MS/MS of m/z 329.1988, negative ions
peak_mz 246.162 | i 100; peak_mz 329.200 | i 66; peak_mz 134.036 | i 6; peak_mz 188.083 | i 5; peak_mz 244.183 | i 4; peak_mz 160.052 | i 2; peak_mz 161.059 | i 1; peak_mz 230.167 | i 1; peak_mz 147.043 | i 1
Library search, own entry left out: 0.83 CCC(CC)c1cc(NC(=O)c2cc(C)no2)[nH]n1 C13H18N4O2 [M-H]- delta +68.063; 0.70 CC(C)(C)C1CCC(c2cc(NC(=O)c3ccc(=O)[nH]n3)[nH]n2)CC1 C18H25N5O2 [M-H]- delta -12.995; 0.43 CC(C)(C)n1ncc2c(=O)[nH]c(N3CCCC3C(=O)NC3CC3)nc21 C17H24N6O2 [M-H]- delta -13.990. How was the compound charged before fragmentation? [M-H]-. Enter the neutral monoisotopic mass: 330.2056. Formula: C18H26N4O2. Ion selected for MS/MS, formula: C18H25N4O2-. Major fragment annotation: 246.162 C14H20N3O-, 188.083 C10H10N3O-, 134.036 C6H4N3O-. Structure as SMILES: Cc1cc(C(=O)Nc2cc(C3CCC(C(C)(C)C)CC3)n[nH]2)on1. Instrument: Bruker timsTOF Pro 2. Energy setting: 20/40/60 eV combined. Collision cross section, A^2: 196.2.
